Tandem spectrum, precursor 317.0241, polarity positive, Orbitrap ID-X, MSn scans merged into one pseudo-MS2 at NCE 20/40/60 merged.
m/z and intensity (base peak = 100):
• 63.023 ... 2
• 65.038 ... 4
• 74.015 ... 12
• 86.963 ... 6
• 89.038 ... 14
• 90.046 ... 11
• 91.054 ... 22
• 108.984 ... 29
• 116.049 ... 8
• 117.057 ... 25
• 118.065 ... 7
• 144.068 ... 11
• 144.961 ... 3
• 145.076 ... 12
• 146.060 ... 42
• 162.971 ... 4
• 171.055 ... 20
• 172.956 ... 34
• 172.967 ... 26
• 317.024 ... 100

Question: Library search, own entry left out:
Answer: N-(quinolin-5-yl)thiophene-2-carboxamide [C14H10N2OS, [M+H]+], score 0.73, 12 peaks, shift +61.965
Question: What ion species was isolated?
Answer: [M+H]+
Question: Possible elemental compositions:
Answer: C16H10Cl2N2O (-0.6 ppm), C11H7ClF2N4O3 (-2.1 ppm), C20H6F2S (+3.2 ppm); 48 CHNOPSFCl formulas within 5 ppm
Question: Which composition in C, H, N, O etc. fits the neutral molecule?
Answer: C16H10Cl2N2O
Question: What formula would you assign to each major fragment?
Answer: 172.956 C7H3Cl2O+, 171.055 C10H7N2O+, 108.984 C6H2Cl+
Question: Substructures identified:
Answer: amide, benzene ring, pyridine, aryl chloride
Question: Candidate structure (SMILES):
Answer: c12ccccc1cc(NC(=O)c1ccc(Cl)c(Cl)c1)cn2
